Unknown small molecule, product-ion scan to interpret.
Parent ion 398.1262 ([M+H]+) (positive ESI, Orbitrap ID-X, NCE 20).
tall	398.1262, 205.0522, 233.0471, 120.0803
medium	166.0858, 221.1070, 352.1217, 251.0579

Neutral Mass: 397.1193
Precursor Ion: C21H21ClN3O3+
Fragments: 352.1217 C20H19ClN3O+, 233.0471 C12H10ClN2O+, 205.0522 C11H10ClN2+, 166.0858 C9H12NO2+, 120.0803 C8H10N+
Neutral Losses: CH2O2 (formic acid (or H2O + CO)) to 352.1217
Diagnostic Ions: 120.0803 = phenylalanine immonium
Formula: C21H20ClN3O3
Rdbe: 13
Groups: carboxylic acid, amide, benzene ring, pyrazole, aryl chloride
Smiles: Cc1[nH]nc(-c2ccc(Cl)cc2)c1CC(=O)NC(Cc1ccccc1)C(=O)O
